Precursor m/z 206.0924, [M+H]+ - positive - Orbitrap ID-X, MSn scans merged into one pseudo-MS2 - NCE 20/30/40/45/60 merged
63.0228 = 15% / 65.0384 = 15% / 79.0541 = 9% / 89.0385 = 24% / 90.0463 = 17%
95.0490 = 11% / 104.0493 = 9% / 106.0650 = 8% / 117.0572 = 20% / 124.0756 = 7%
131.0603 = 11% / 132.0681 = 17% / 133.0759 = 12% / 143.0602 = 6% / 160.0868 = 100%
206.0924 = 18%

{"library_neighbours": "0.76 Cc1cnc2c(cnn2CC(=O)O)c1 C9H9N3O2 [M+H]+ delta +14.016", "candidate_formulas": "C10H11N3O2 (0.0 ppm), C5H12ClN7 (+4.2 ppm)", "formula": "C10H11N3O2", "fragments": "160.0868 C9H10N3+, 143.0602 C9H7N2+, 131.0603 C8H7N2+", "groups": "carboxylic acid, pyridine, pyrazole", "smiles": "Cc1cnc2c(c1)c(C)nn2CC(=O)O"}
